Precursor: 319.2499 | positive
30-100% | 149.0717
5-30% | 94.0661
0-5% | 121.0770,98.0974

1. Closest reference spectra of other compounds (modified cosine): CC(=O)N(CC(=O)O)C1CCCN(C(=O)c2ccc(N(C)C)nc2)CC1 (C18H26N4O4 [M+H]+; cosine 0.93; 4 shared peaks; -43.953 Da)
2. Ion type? [M+H]+
3. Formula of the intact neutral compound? C18H30N4O
4. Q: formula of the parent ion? C18H31N4O+
5. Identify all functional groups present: amide, tertiary amine, pyridine, piperidine
6. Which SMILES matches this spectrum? CC(C)CN(C(=O)c1ccc(N(C)C)nc1)C1CCN(C)CC1
7. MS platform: Bruker timsTOF Pro 2
8. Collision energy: 40 eV
9. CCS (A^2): 183.4
